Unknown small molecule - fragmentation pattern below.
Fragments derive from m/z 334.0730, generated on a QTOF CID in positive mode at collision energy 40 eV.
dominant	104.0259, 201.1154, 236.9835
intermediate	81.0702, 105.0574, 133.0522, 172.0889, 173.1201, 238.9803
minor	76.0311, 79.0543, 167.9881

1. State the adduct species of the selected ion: [M+H]+
2. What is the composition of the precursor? C14H15F3NO3S+
3. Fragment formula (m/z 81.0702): C6H9+
4. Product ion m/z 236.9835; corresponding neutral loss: C6H11N
5. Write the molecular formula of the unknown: C14H14F3NO3S
6. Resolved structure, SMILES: C=C1CCN(C(=O)c2ccc(S(=O)(=O)C(F)(F)F)cc2)CC1
